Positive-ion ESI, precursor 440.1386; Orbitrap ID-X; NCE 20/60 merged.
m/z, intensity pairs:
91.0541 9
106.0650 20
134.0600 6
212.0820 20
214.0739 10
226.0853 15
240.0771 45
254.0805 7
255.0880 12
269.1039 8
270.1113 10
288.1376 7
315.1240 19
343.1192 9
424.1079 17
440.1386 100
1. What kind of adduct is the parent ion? [M+H]+
2. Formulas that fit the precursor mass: C21H21N5O4S (-0.2 ppm), C14H26F4N3O4PS (-1.0 ppm), C15H23ClF5N3O4 (+3.6 ppm), C18H19F6N3O3 (-4.0 ppm); 115 CHNOPSFCl formulas within 5 ppm
3. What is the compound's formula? C21H21N5O4S
4. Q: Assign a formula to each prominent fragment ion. 424.1079 C20H18N5O4S+, 315.1240 C19H15N4O+, 240.0771 C13H10N3O2+, 212.0820 C12H10N3O+, 106.0650 C7H8N+
5. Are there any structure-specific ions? 91.0541 = benzyl/tropylium
6. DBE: 14
7. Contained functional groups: methoxy; sulfonamide; benzene ring; imidazole
8. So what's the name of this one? IRAK inhibitor 3
9. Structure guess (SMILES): COc1ccc(-c2cnc3ccc(NCc4ccc(S(N)(=O)=O)cc4)nn23)cc1OC
